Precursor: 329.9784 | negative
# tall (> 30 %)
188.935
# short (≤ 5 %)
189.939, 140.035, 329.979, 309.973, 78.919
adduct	[M-H]-
neutral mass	330.9855
formula	C12H11BrFNO4
groups	carboxylic acid; amide; benzene ring; aryl fluoride; aryl bromide
name	1-[2-(4-bromo-2-fluorophenoxy)acetamido]cyclopropane-1-carboxylic acid
smiles	O=C(COc1ccc(Br)cc1F)NC1(C(=O)O)CC1
instrument	Bruker timsTOF Pro 2
collision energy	20 eV
ccs	165.6
